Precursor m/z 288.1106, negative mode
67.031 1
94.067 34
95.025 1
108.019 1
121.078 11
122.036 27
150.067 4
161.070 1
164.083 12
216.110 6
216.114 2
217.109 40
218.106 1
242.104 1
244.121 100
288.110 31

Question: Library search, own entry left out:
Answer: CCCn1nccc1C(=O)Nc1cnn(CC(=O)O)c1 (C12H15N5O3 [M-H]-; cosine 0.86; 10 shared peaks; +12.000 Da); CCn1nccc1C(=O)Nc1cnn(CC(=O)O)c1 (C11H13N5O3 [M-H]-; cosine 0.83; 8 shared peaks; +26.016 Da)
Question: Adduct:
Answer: [M-H]-
Question: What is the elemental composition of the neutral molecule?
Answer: C13H15N5O3
Question: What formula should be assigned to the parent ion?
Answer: C13H14N5O3-
Question: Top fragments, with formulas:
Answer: 244.121 C12H14N5O-; 164.083 C8H10N3O-; 150.067 C7H8N3O-; 122.036 C5H4N3O-; 121.078 C7H9N2-
Question: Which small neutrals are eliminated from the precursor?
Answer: CO2 (carbon dioxide) to 244.121
Question: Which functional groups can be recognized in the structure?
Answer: carboxylic acid; amide; pyrazole
Question: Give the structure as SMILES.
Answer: Cn1ncc(C2CC2)c1C(=O)Nc1cnn(CC(=O)O)c1
Question: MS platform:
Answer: Bruker timsTOF Pro 2
Question: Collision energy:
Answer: stepped 20/40/60 eV
Question: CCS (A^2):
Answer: 176.5
